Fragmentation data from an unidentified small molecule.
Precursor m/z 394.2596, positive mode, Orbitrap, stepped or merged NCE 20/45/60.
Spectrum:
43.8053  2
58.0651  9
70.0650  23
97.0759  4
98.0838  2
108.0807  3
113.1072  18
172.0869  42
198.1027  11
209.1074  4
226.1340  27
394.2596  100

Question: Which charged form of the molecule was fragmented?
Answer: [M+H]+
Question: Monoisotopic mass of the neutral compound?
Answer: 393.2529
Question: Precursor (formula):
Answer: C23H32N5O+
Question: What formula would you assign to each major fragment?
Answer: 226.1340 C14H16N3+; 209.1074 C14H13N2+; 198.1027 C12H12N3+; 172.0869 C10H10N3+; 113.1072 C6H13N2+; 97.0759 C5H9N2+; 70.0650 C4H8N+; 58.0651 C3H8N+
Question: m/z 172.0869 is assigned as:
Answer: C10H10N3+
Question: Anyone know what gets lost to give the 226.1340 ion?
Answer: C9H16N2O
Question: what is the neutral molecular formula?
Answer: C23H31N5O
Question: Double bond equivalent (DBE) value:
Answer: 11
Question: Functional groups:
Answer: tertiary amine, aniline nitrogen, nitrile, pyridine, piperidine, piperazine, alkyne
Question: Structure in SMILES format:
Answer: CN1CCN(CC#CCOC2CCN(c3nc4c(cc3C#N)CCC4)CC2)CC1
